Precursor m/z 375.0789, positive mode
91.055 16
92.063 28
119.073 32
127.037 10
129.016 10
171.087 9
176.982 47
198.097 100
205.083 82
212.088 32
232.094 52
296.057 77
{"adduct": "[M+H]+", "formula": "C16H14F4N2O2S", "smiles": "N(c1ccc2c(c1)CN(CC(F)F)C2)S(=O)(=O)c1c(F)cccc1F", "instrument": "Bruker timsTOF Pro 2", "collision_energy": "40 eV", "ccs": "185.0"}
